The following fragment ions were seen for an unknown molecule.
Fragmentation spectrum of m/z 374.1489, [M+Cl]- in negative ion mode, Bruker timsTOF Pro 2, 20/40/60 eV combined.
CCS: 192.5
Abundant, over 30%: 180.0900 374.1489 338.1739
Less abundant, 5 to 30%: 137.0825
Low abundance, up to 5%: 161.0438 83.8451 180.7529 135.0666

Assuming [M+Cl]-, subtracting the adduct gives 374.1489 - 34.9694 = 339.1795 Da for the neutral.
Elemental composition C17H21N7O (-3.7 ppm, RDBE 11), picked from 33 formulas within 10 ppm.
Consistent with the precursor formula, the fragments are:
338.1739 C17H20N7O-, loss of hydrogen chloride (ClH)
180.0900 C7H10N5O-, loss of C10H11ClN2
137.0825 C6H9N4-, loss of C11H12ClN3O
Structural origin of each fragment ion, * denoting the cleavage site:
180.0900 *N1Cc2nnc(C)n2CC1C(N)=O
137.0825 *C1Cn2c(C)nnc2CN1*
Spectrum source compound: Cc1nnc2n1CC(C(N)=O)N(CCc1nc3ccccc3n1C)C2, C17H21N7O.
